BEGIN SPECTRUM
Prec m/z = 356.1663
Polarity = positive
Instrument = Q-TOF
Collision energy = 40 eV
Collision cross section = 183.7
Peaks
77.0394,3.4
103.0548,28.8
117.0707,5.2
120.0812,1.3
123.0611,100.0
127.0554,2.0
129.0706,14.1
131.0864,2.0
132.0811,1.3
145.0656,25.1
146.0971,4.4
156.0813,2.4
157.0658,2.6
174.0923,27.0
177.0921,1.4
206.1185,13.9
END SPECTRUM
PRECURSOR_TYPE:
[M+H]+
So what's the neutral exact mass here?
355.1584
Composition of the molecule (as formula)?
C21H22FNO3
Major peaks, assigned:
123.0611 C8H8F+
Write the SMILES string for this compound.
COC(=O)C1CN(C(=O)C(C)c2cccc(F)c2)CC1c1ccccc1
